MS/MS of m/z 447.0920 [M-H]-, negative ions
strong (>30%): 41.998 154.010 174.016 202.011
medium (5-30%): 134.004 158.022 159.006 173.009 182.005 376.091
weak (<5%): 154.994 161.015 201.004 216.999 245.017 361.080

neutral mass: 448.0995
candidate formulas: C22H21FO7S (+0.2 ppm), C20H15F3N4O5 (-0.4 ppm), C14H23ClF2N4O6S (-0.5 ppm); 173 CHNOPSFCl formulas within 5 ppm
formula: C20H15F3N4O5
fragments: 376.091 C18H13F3N3O3-, 182.005 C8H2F2NO2-, 41.998 CNO-
diagnostic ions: 41.998 = cyanate
smiles: C1(=O)NC(=O)C(C)(c2ccc(CNC(=O)c3cc4c(C(F)(F)F)cc(=O)[nH]c4o3)cc2)N1
instrument: Orbitrap ID-X
collision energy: NCE 60
